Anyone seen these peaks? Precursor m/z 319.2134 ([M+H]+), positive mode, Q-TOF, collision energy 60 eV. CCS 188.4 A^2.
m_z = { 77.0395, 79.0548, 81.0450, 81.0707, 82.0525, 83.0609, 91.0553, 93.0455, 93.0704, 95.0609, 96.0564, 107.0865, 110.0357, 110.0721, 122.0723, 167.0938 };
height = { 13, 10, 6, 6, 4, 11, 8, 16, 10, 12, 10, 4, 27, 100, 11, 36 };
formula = C17H26N4O2
smiles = CN1CCn2nc(NC(=O)CCC3CCCCCC3)cc2C1=O
